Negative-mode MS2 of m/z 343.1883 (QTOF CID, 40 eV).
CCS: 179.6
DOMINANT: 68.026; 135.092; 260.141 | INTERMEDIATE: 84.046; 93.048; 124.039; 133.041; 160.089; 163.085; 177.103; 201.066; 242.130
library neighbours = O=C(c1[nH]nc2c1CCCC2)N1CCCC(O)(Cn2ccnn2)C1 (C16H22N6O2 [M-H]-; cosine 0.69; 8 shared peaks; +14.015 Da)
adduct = [M-H]-
candidate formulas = C22H26F2O (+1.2 ppm), C17H24N6O2 (-1.4 ppm), C10H29FN8S2 (+4.4 ppm), C16H31ClF2O3 (+7.5 ppm); 37 CHNOPSFCl formulas within 10 ppm
formula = C17H24N6O2
fragments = 260.141 C14H18N3O2-, 135.092 C8H11N2-, 68.026 C2H2N3-
smiles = CC(C)Nc1ncccc1C(=O)N1CCCC(O)(Cn2ccnn2)C1
